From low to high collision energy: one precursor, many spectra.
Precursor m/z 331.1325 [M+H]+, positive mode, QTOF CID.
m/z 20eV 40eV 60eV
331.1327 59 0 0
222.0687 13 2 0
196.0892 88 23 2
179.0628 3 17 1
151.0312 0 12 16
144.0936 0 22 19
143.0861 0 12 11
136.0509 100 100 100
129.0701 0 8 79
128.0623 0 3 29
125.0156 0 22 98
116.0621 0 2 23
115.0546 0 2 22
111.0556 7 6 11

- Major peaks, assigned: 222.0687 C12H13ClNO+; 196.0892 C11H15ClN+; 179.0628 C11H12Cl+; 151.0312 C9H8Cl+; 144.0936 C11H12+; 143.0861 C11H11+; 136.0509 C6H6N3O+; 129.0701 C10H9+
- Molecular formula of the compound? C17H19ClN4O
- Exam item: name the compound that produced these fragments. 4-(3-chlorophenyl)-N-(3-methylpyridazin-4-yl)piperidine-1-carboxamide
- Output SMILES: Cc1nnccc1NC(=O)N1CCC(c2cccc(Cl)c2)CC1
